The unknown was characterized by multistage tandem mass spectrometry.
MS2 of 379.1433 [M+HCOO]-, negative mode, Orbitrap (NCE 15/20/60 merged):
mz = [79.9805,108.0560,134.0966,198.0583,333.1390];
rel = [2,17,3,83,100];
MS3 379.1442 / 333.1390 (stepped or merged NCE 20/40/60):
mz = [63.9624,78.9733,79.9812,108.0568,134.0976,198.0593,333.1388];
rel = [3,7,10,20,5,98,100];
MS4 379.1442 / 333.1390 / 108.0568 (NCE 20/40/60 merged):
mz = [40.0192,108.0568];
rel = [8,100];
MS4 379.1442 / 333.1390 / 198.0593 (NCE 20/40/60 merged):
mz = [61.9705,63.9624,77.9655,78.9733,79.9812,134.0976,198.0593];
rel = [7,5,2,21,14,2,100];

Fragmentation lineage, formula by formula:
C17H23N4O4S-, minus CH2O2 gives C16H21N4O2S-, minus C11H15NO2S gives C5H6N3-
C17H23N4O4S-, minus CH2O2 gives C16H21N4O2S-, minus C7H9N3 gives C9H12NO2S-
Formula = C16H22N4O2S
Smiles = Cc1ccc(NCCNS(=O)(=O)c2cc(C)c(C)cc2C)nn1
